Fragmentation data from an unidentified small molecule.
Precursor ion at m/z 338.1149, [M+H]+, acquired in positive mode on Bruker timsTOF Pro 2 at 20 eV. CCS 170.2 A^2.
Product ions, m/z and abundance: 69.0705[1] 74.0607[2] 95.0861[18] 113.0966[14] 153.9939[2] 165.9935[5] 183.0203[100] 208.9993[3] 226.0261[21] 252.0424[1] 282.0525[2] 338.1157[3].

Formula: C13H18F3N3O2S
Groups: urea, thiazole, trifluoromethyl
Smiles: s1cc(C(F)(F)F)nc1CNC(=O)NC1CCOC(C)(C)C1
